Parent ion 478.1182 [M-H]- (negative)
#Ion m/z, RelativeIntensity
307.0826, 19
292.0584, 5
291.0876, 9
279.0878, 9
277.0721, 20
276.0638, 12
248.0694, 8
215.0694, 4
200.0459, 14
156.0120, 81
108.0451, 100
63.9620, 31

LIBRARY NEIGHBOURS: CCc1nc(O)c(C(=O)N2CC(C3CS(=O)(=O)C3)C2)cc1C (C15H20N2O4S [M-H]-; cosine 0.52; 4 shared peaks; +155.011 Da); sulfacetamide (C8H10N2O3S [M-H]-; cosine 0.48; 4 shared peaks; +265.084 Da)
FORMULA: C23H21N5O5S
SMILES: c1(OC)nc(-c2ccncc2)nc(NS(=O)(=O)c2ccc(C)cn2)c1Oc1ccccc1OC
NAME: Avosentan
INSTRUMENT: Orbitrap ID-X
COLLISION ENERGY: 45% (normalized)
